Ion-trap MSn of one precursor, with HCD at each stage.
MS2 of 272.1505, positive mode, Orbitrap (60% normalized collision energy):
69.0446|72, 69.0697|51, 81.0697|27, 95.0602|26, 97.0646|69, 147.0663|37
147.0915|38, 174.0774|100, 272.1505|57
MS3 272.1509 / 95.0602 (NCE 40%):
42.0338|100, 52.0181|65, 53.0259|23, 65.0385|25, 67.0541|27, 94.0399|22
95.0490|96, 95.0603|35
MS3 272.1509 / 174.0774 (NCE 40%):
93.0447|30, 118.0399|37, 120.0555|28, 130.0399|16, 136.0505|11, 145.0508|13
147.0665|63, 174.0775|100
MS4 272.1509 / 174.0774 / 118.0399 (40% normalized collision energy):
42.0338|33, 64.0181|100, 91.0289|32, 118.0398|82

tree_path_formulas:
C14H18N5O+, minus C6H10O gives C8H8N5+, minus C2H4N2 gives C6H4N3+
ADDUCT: [M+H]+
FORMULA: C14H17N5O
SMILES: c1cn(-c2cc(N3CCC4(CCOC4)C3)ncn2)cn1
